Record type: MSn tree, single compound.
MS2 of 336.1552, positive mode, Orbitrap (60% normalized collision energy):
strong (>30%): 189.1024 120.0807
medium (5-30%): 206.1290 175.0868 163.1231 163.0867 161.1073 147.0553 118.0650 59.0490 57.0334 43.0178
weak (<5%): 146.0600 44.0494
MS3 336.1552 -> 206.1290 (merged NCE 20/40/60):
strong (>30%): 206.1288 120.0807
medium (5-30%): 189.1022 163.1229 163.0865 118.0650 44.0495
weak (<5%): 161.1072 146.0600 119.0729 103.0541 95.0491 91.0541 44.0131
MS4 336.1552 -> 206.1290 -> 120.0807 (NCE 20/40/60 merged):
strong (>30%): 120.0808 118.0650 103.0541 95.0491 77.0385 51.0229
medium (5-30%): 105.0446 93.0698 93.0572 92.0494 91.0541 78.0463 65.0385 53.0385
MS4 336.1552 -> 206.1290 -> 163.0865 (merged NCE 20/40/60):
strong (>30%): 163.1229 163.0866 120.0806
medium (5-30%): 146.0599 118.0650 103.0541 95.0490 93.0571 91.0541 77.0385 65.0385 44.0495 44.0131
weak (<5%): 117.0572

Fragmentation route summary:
C16H22N3O5+ -(C5H6O4)-> C11H16N3O+ -(C3H6N2O)-> C8H10N+
C16H22N3O5+ -(C5H6O4)-> C11H16N3O+ -(C2H5N)-> C9H11N2O+
Q: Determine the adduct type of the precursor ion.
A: [M+H]+
Q: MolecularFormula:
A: C16H21N3O5
Q: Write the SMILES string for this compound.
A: c1cc(C(N)=O)ccc1N1CCN(C(=O)C(C)(OC)C(=O)O)CC1
